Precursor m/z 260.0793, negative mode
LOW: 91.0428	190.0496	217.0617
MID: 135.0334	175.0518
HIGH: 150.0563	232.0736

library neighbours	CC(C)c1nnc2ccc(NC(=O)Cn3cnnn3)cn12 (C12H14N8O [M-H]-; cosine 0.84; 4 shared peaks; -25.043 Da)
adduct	[M-H]-
candidate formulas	C11H11N5O3 (+1.5 ppm), C7H16FNO8 (+2.2 ppm), C6H11F4N5O2 (+6.5 ppm), C7H17ClFN3O4 (-9.9 ppm); 21 CHNOPSFCl formulas within 10 ppm
formula	C11H11N5O3
fragments	190.0496 C10H8NO3-, 150.0563 C8H8NO2-, 91.0428 C6H5N-
smiles	COC(=O)c1ccc(NC(=O)Cn2cnnn2)cc1
instrument	Bruker timsTOF Pro 2
collision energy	20 eV
ccs	159.0
